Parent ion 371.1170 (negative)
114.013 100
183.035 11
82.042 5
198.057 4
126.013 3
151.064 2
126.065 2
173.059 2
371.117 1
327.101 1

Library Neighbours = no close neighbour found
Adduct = [M-H]-
Neutral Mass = 372.1256
Candidate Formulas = C17H25Cl2F3O (+2.2 ppm), C18H20N4O3S (-3.6 ppm), C18H20ClF3N2O (+7.1 ppm), C16H27Cl2FO4 (-7.4 ppm), C16H22F5O2P (-9.4 ppm); 111 CHNOPSFCl formulas within 10 ppm
Formula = C18H20N4O3S
Smiles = Cc1ccc2c(CSc3nnc(C)n3CC(=O)N(C)C)cc(=O)oc2c1
Instrument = Bruker timsTOF Pro 2
Collision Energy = stepped 20/40/60 eV
Ccs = 184.6
